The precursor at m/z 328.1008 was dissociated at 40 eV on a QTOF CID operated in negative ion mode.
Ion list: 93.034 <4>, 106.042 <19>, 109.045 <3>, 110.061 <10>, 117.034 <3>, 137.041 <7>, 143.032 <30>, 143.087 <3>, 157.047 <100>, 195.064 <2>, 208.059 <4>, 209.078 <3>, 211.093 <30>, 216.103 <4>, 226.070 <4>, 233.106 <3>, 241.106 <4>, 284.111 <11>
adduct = [M-H]-
neutral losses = CO2 (carbon dioxide) to 284.111
formula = C15H17F2NO5
groups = carboxylic acid, amide, benzene ring
smiles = O=C(O)CC(=O)NC1(c2ccc(OC(F)F)cc2)CCOCC1
name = 2-({4-[4-(difluoromethoxy)phenyl]oxan-4-yl}carbamoyl)acetic acid
